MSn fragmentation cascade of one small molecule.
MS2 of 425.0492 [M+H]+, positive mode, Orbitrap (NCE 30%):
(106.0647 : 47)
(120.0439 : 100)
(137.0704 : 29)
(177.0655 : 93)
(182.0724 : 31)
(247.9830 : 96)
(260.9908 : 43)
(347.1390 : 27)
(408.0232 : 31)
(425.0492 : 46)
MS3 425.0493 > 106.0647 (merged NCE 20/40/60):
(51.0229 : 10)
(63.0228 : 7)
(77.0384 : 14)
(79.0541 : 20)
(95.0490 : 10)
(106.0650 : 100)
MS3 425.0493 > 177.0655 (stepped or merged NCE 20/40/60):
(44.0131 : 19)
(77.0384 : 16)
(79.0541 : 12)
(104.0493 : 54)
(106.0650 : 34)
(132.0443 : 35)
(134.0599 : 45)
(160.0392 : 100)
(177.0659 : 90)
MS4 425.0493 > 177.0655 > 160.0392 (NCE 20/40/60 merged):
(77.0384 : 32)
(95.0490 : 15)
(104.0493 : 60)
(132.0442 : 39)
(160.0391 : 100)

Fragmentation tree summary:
C21H18BrN2O3+ -(C14H10BrNO3)-> C7H8N+
C21H18BrN2O3+ -(C12H9BrO)-> C9H9N2O2+ -(H3N)-> C9H6NO2+
Top-ranked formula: C21H17BrN2O3. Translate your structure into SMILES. NC(=O)c1ccc(NC(=O)COc2ccc(-c3ccccc3)cc2Br)cc1. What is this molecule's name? 4-({[(3-bromobiphenyl-4-yl)oxy]acetyl}amino)benzamide.
